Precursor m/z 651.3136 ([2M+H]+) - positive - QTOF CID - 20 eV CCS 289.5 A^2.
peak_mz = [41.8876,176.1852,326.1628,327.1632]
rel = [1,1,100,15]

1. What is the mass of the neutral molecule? 325.1539
2. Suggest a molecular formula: C17H19N5O2
3. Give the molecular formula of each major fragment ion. 326.1628 C17H20N5O2+
